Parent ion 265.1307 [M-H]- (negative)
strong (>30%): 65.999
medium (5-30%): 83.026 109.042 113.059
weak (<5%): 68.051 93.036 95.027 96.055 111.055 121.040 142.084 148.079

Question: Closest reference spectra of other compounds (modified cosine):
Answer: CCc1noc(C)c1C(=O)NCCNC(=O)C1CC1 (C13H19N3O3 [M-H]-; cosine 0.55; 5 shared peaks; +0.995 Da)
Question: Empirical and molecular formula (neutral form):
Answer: C12H18N4O3
Question: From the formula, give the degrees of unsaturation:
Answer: 6
Question: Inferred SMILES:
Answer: C(NC(=O)c1cn(CC)nn1)C(CC1CC1)C(=O)O
Question: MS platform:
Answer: Bruker timsTOF Pro 2
Question: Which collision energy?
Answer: 60 eV
Question: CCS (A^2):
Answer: 169.7
